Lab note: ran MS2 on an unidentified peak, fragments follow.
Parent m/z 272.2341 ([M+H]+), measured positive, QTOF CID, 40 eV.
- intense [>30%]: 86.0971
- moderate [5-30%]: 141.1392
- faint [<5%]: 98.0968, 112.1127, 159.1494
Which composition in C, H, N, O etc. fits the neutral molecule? C14H29N3O2
Canonical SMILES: CC(C)N(C)CC(=O)N1CCN(CC(C)(C)O)CC1
